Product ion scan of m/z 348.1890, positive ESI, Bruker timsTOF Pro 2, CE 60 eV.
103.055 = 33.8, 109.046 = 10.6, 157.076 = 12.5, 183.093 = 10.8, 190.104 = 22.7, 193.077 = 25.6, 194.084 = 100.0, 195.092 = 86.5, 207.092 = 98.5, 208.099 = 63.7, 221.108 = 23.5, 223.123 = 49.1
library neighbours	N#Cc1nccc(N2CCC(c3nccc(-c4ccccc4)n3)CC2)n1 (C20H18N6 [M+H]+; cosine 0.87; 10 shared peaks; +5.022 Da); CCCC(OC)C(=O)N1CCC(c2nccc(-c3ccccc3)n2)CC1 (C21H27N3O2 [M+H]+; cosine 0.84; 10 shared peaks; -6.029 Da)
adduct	[M+H]+
candidate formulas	C16H24F3N3O2 (-1.0 ppm), C19H23F2N3O (+2.3 ppm), C13H25N5O6 (+3.6 ppm), C16H30ClN3OS (+5.5 ppm), C13H26ClN7O2 (-5.6 ppm); 36 CHNOPSFCl formulas within 10 ppm
formula	C19H23F2N3O
smiles	FC(F)COCCN1CCC(c2nccc(-c3ccccc3)n2)CC1
name	2-{1-[2-(2,2-difluoroethoxy)ethyl]piperidin-4-yl}-4-phenylpyrimidine
